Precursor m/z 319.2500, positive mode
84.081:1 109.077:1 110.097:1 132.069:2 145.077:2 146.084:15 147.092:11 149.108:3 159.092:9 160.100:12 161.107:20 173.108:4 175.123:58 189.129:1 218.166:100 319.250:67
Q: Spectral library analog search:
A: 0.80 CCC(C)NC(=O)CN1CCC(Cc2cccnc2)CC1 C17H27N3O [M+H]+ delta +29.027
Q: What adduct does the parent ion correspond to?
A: [M+H]+
Q: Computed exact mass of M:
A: 318.2420
Q: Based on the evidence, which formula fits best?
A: C18H30N4O
Q: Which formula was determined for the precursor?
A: C18H31N4O+
Q: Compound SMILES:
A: C(C)(C)CNC(=O)C(C)N1CCC(c2nc(C)cc(C)n2)CC1
Q: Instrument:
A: Bruker timsTOF Pro 2
Q: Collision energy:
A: stepped 20/40/60 eV
Q: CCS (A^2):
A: 183.1
